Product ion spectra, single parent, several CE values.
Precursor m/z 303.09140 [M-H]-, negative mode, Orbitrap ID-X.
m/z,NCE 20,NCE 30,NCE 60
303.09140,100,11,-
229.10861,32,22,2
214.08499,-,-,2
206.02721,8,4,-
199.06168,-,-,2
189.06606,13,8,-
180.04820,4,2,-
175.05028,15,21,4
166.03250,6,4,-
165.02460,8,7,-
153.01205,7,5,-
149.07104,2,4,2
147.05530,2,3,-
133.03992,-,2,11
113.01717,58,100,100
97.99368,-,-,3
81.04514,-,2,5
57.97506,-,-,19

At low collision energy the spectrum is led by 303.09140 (C14H15N4O2S-); at high energy, 113.01717 (C4H5N2S-) takes over.
Q: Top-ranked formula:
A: C14H16N4O2S
Q: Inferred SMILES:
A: CC(=O)Nc1ccc(NC(=O)CSc2nccn2C)cc1
